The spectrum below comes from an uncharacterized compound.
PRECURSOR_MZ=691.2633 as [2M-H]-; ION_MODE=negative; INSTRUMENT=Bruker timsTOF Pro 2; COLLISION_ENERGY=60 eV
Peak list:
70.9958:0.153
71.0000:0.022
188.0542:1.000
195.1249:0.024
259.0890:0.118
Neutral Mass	346.1351
Precursor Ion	C36H43N4O6S2-
Fragments	188.0542 C11H10NS-
Formula	C18H22N2O3S
Rdbe	9
Groups	carboxylic acid, amide, benzene ring, thiazole
Name	3-[1-(2-benzyl-4-methyl-1,3-thiazol-5-yl)-N-ethylformamido]-2-methylpropanoic acid
Smiles	CCN(CC(C)C(=O)O)C(=O)c1sc(Cc2ccccc2)nc1C
